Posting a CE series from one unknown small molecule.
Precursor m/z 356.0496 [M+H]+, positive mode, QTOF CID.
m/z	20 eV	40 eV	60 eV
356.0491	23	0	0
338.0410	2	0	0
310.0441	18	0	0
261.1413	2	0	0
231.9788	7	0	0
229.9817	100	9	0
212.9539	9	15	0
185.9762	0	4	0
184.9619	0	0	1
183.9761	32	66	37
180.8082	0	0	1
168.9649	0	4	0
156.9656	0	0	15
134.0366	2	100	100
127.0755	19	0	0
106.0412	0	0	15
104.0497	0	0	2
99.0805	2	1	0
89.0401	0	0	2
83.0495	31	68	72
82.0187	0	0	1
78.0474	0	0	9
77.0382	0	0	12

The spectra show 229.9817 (C8H9BrNO2+) as the strongest signal at low energy, with 134.0366 (C8H6O2+) taking its place at high energy.
FORMULA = C15H18BrNO4
SMILES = CC1CC(C(=O)NC(C(=O)O)c2ccccc2Br)C(C)O1
NAME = 2-(2-bromophenyl)-2-[(2,5-dimethyloxolan-3-yl)formamido]acetic acid
